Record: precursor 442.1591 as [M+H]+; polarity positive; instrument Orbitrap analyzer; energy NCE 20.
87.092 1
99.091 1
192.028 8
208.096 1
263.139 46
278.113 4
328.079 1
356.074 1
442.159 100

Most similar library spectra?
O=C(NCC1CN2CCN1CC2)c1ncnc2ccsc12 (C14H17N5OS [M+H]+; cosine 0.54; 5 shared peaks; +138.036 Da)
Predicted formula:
C23H24FN3O3S
Can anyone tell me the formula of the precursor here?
C23H25FN3O3S+
Neutral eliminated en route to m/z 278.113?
C9H8O3
2D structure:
c1(OCC(=O)N2CCN(Cc3nc(-c4ccc(F)cc4)cs3)CC2)ccccc1OC
